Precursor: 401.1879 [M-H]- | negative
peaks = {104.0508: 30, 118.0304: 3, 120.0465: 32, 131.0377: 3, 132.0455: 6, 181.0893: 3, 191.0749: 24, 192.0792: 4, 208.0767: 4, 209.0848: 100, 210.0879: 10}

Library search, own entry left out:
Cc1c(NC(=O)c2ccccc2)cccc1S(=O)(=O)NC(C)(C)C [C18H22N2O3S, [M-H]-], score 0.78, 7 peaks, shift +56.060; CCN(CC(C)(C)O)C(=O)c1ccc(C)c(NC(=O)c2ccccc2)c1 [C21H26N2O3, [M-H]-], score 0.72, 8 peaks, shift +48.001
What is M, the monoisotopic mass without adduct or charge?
402.1943
Proposed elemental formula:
C25H26N2O3
Fragment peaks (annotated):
209.0848 C14H11NO-, 208.0767 C14H10NO-, 191.0749 C14H9N-, 132.0455 C8H6NO-, 131.0377 C8H5NO-, 120.0465 C7H6NO-, 118.0304 C7H4NO-, 104.0508 C7H6N-
Any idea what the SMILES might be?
Cc1ccc(C(=O)NCc2ccc(OC(C)C)cc2)cc1NC(=O)c1ccccc1
Which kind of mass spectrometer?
Bruker timsTOF Pro 2
CE:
60 eV
Collision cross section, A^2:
213.3
